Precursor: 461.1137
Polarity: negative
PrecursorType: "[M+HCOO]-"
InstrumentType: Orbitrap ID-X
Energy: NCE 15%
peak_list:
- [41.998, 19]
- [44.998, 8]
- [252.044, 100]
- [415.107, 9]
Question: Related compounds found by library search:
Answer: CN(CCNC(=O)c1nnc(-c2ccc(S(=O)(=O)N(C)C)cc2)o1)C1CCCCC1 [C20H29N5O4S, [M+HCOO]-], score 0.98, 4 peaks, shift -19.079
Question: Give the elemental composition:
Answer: C19H20N4O5S
Question: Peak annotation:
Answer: 415.107 C19H19N4O5S-, 252.044 C10H10N3O3S-, 41.998 CNO-
Question: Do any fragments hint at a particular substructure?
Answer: 41.998 = cyanate
Question: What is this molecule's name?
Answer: 5-[4-(DIMETHYLSULFAMOYL)PHENYL]-N-[(2-METHOXYPHENYL)METHYL]-1,3,4-OXADIAZOLE-2-CARBOXAMIDE
Question: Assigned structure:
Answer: COc1ccccc1CNC(=O)c1nnc(-c2ccc(S(=O)(=O)N(C)C)cc2)o1
